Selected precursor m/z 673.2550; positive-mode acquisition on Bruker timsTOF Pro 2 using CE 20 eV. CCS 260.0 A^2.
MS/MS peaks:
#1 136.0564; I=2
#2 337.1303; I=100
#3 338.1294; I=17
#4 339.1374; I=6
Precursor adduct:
[2M+H]+
Q: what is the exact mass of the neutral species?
336.1222
Which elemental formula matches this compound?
C18H16N4O3
